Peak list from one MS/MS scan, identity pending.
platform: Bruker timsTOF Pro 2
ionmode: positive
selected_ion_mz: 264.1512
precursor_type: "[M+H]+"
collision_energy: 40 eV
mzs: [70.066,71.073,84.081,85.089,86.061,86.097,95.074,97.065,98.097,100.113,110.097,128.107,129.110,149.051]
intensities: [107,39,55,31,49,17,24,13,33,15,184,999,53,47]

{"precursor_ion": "C14H19FN3O+", "fragments": "128.107 C7H14NO+; 110.097 C7H12N+; 70.066 C4H8N+", "formula": "C14H18FN3O", "rdbe": "7", "smiles": "CC1CN(Cc2nc3c(F)cccc3[nH]2)CC(C)O1"}
